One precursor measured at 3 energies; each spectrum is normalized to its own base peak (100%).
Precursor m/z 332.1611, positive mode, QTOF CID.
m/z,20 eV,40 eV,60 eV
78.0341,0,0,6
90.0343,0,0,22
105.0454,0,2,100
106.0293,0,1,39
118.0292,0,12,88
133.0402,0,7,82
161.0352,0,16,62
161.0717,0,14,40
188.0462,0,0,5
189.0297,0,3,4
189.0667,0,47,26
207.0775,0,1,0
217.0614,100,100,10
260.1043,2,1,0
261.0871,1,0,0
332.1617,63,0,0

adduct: [M+H]+
formula: C17H21N3O4
smiles: CCC1COCCN1C(=O)c1ccc2c(=O)n(CC)c(=O)[nH]c2c1
